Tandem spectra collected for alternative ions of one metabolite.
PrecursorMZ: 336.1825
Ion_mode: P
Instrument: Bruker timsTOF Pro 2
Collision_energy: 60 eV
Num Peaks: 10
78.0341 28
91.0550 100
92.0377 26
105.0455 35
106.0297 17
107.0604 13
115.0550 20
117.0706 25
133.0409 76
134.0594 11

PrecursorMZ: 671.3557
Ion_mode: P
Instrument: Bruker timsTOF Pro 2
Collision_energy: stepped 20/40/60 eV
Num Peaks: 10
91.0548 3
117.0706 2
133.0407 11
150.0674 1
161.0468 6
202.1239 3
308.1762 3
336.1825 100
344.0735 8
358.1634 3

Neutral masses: 335.1752 from 336.1825 as [M+H]+, 335.1742 from 671.3557 as [2M+H]+.
Q: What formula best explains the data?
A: C19H21N5O
Q: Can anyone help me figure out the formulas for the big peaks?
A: from the [M+H]+ precursor, 117.0706 C9H9+, 115.0550 C9H7+, 91.0550 C7H7+, 78.0341 C5H4N+
Q: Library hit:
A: 1-{3-methyl-3H-[1,2,3]triazolo[4,5-b]pyridine-6-carbonyl}-2-(2-phenylethyl)pyrrolidine
Q: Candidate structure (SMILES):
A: Cn1nnc2cc(C(=O)N3CCCC3CCc3ccccc3)cnc21
